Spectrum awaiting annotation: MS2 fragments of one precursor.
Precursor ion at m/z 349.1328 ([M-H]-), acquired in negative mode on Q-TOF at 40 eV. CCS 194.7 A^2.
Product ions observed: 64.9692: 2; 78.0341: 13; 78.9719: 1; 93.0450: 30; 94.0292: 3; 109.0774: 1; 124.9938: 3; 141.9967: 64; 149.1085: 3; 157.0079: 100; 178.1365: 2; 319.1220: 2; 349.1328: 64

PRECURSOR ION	C16H21N4O3S-
FORMULA	C16H22N4O3S
SMILES	Cc1nn(C)c(C)c1C1OCCC1CNS(=O)(=O)c1cccnc1
